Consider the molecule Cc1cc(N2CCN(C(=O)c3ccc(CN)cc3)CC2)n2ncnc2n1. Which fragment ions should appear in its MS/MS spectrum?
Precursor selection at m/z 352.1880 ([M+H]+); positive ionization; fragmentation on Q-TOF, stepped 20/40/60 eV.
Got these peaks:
Dominant (30-100%) at m/z 352.1888 [C18H22N7O+].
Intermediate (5-30%) at m/z 89.0391 [C7H5+]	91.0548 [C7H7+]	105.0340 [C7H5O+]	134.0609 [C8H8NO+]	176.0939 [C8H10N5+]	203.1189 [C12H15N2O+]	217.1204 [C10H13N6+]	335.1621 [C18H19N6O+].
Minor (0-5%) at m/z 106.0657 [C7H8N+]	109.0517	116.0508 [C8H6N+]	174.0923 [C11H12NO+]	187.1001 [C10H11N4+]	203.1045 [C9H11N6+]	307.1672 [C17H19N6+].
CCS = 180.4
